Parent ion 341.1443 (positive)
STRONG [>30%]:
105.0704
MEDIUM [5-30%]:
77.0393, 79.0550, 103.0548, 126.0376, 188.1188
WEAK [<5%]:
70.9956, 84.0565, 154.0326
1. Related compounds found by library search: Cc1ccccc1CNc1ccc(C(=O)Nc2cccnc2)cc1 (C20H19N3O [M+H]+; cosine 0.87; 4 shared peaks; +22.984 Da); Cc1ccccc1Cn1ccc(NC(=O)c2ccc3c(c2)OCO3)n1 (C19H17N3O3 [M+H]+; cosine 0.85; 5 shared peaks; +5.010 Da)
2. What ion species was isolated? [M+H]+
3. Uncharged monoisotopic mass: 340.1358
4. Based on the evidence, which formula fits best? C18H20N4OS
5. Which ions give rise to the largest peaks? 188.1188 C11H14N3+; 154.0326 C7H8NOS+; 126.0376 C6H8NS+; 105.0704 C8H9+; 103.0548 C8H7+; 79.0550 C6H7+; 77.0393 C6H5+
6. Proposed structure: CCc1nc(CC(=O)Nc2ccnn2CCc2ccccc2)cs1
7. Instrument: Bruker timsTOF Pro 2
8. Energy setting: 40 eV
9. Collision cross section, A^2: 181.1
